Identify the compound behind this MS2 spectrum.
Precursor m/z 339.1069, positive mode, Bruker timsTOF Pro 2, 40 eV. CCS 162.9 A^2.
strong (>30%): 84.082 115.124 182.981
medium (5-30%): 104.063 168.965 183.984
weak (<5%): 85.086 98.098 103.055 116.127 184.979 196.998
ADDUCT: [M+H]+
FORMULA: C16H23BrN2O
SMILES: CNCC1CCN(C(=O)CC(C)c2ccccc2Br)C1
